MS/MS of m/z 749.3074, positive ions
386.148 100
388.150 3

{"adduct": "[2M+Na]+", "formula": "C21H21N3O3", "instrument": "Bruker timsTOF Pro 2", "collision_energy": "20 eV", "ccs": "271.5"}
